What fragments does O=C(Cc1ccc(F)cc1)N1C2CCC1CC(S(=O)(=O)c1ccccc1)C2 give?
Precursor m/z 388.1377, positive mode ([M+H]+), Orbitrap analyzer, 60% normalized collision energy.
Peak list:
Faint: 82.065 [C5H8N+] 91.054 [C7H7+] 252.106
Moderate: 67.054 [C5H7+] 68.049 [C4H6N+] 93.070 [C7H9+]
Intense: 109.045 [C7H6F+] 110.097 [C7H12N+]
